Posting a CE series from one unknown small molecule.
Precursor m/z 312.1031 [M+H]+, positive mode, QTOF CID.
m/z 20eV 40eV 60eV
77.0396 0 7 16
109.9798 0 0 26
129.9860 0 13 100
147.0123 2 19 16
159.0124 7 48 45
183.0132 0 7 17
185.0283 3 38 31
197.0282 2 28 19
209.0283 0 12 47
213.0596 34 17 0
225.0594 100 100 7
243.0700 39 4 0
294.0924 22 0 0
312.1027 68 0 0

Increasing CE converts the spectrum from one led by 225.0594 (C11H11ClFN2+) to one led by 129.9860 (C5H2ClFN+).
fragments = 294.0924 C13H14ClFN5+; 243.0700 C11H13ClFN2O+; 225.0594 C11H11ClFN2+; 213.0596 C10H11ClFN2+; 209.0283 C10H7ClFN2+; 197.0282 C9H7ClFN2+; 185.0283 C8H7ClFN2+; 183.0132 C8H5ClFN2+
formula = C13H15ClFN5O
name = 1-(5-chloro-3-fluoropyridin-2-yl)-3-[(1H-1,2,3-triazol-1-yl)methyl]piperidin-3-ol
smiles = OC1(Cn2ccnn2)CCCN(c2ncc(Cl)cc2F)C1
